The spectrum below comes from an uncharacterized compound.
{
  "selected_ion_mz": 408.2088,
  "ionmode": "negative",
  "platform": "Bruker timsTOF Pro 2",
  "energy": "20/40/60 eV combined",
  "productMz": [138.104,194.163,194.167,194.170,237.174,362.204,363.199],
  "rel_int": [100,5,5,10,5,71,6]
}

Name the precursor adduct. [M+HCOO]-. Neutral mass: 363.2093. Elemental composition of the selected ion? C19H30N5O3S-. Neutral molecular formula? C18H29N5OS. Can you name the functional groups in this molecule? urea, pyrazole, thiazole. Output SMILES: CC(CNC(=O)Nc1cc(C(C)(C)C)nn1C(C)(C)C)c1nccs1.
